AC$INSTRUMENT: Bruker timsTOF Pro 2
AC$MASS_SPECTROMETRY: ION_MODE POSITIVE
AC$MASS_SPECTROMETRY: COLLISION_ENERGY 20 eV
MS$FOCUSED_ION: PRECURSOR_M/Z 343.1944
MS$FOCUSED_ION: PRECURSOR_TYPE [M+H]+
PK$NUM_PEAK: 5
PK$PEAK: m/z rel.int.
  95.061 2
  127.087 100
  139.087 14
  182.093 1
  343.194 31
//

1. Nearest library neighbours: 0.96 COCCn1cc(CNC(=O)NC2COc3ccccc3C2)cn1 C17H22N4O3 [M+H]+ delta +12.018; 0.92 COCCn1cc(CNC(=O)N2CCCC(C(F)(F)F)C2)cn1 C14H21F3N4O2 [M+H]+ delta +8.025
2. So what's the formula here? C16H24F2N4O2
3. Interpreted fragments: 127.087 C6H11N2O+
4. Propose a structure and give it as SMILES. COCCn1cc(CNC(=O)NC2CCC3(CC2)CC3(F)F)cn1
